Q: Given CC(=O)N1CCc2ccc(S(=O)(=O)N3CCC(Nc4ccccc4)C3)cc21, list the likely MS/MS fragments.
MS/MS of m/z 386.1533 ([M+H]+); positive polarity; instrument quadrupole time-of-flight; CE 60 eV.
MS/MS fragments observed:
77.0392 <0.036> (C6H5+) | 91.0551 <0.113> (C7H7+) | 93.0580 <0.036> (C6H7N+) | 94.0655 <0.042> (C6H8N+) | 104.0501 <0.031> (C7H6N+) | 106.0656 <0.037> (C7H8N+) | 117.0583 <0.138> (C8H7N+) | 118.0656 <1.000> (C8H8N+) | 120.0813 <0.079> (C8H10N+) | 130.0661 <0.093> (C9H8N+) | 132.0811 <0.046> (C9H10N+) | 134.0843 <0.034> (C8H10N2+) | 160.0765 <0.155> (C10H10NO+) | 161.1076 <0.035> (C10H13N2+)
